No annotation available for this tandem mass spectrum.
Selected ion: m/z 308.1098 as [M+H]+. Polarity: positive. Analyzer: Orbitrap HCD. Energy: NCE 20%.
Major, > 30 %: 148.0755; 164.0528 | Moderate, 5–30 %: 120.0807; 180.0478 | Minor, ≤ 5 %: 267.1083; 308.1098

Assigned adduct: [M+H]+. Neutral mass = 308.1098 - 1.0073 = 307.1025 Da.
The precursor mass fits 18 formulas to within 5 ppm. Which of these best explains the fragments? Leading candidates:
C9H15F2N7OS -0.5 ppm, 99%
C11H13N7O4 -1.2 ppm, 99%
C16H15F2NO3 +1.7 ppm, 59%
C19H17NOS -1.8 ppm, 99%
Spectrum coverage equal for C19H17NOS and C11H13N7O4. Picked C19H17NOS, -1.8 ppm, RDBE 12.
Annotated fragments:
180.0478 C9H10NOS+, loss of C10H8
164.0528 C9H10NS+, loss of C10H8O
120.0807 C8H10N+, loss of C11H8OS
Likely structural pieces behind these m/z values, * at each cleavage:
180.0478 *OC(=S)N(C)c1cccc(C)c1
164.0528 *C(=S)N(C)c1cccc(C)c1
120.0807 *N(C)c1cccc(C)c1
What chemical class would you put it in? Naphthalenes
Our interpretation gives tolnaftate (C19H17NOS): Cc1cccc(N(C)C(=S)Oc2ccc3ccccc3c2)c1
